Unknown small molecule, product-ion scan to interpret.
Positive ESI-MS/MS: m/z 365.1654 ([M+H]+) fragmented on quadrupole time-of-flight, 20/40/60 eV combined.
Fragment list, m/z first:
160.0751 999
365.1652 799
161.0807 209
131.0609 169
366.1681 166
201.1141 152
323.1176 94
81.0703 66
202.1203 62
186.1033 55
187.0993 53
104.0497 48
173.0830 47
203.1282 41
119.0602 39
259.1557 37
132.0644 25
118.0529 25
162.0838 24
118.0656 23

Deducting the [M+H]+ adduct from the precursor gives 365.1654 - 1.0073 = 364.1581 Da.
76 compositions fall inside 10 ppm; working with C17H24N4O3S (+3.3 ppm; RDBE 8).
So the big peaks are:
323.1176 C14H19N4O3S+, loss of propene (C3H6)
201.1141 C11H13N4+, loss of C6H12O3S
187.0993 C10H11N4+, loss of C7H14O3S
186.1033 C11H12N3+, loss of C6H13NO3S
81.0703 C6H9+, loss of C11H16N4O3S
Substructures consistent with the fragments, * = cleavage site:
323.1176 *n1cnnc1-c1ccccc1NS(=O)(=O)CC1CCCCO1
201.1141 *Nc1ccccc1-c1nncn1C(C)C
186.1033 *c1ccccc1-c1nncn1C(C)C
Record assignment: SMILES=CC(C)n1cnnc1-c1ccccc1NS(=O)(=O)CC1CCCCO1; formula=C17H24N4O3S
